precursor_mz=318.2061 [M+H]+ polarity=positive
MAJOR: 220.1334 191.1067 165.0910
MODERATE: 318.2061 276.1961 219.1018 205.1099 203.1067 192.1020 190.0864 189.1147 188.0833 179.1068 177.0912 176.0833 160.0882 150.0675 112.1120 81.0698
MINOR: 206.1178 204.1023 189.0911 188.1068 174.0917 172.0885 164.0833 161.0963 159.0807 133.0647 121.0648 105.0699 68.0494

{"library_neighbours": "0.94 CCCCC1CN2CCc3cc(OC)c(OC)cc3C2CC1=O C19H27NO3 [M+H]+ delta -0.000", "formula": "C19H27NO3", "class": "Organoheterocyclic compounds / Tetrahydroisoquinolines", "smiles": "C1(CC(C)C)CN2CCc3cc(OC)c(OC)cc3C2CC1=O", "instrument": "Orbitrap ID-X", "collision_energy": "NCE 45"}
